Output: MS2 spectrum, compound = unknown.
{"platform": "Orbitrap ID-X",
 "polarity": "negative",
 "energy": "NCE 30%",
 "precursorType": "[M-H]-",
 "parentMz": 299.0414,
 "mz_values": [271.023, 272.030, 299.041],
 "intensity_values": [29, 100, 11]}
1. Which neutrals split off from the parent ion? CHN (hydrogen cyanide) to 272.030
2. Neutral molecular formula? C16H13ClN2S
3. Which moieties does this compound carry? aniline nitrogen, benzene ring, aryl chloride
4. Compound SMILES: Cc1ccccc1C1=NCC(=S)Nc2ccc(Cl)cc21
